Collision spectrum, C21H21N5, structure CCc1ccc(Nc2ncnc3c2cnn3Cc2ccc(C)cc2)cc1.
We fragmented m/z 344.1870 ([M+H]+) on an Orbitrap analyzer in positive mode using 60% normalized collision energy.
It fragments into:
240.124|94; 225.101|9; 223.098|2; 212.093|8; 210.077|7; 197.095|3; 183.079|4; 147.091|4; 109.051|3; 105.069|100; 103.054|4; 79.054|7
